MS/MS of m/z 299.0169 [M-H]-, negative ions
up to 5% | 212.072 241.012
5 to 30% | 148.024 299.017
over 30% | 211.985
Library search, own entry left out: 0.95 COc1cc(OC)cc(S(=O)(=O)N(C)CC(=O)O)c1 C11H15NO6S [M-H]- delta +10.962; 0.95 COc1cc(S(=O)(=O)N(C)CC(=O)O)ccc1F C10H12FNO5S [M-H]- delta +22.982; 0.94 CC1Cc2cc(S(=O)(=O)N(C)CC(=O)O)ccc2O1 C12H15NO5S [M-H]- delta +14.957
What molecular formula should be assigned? C11H12N2O4S2
Give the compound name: 2-(N-methyl-2-methyl-1,3-benzothiazole-6-sulfonamido)acetic acid
Structural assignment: Cc1nc2ccc(S(=O)(=O)N(C)CC(=O)O)cc2s1
Instrument: Bruker timsTOF Pro 2
Which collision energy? 20 eV
Collision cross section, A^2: 167.6
